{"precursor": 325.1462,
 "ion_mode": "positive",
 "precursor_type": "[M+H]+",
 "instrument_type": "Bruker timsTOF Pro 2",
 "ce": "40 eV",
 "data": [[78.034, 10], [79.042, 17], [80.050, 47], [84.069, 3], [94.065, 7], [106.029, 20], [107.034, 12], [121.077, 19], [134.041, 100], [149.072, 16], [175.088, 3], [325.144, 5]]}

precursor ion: C18H18FN4O+
formula: C18H17FN4O
groups: amide; tertiary amine; nitrile; benzene ring; pyridine; piperazine; aryl fluoride
name: 2-fluoro-5-{[4-(pyridine-4-carbonyl)piperazin-1-yl]methyl}benzonitrile
smiles: c1cc(CN2CCN(C(=O)c3ccncc3)CC2)cc(C#N)c1F
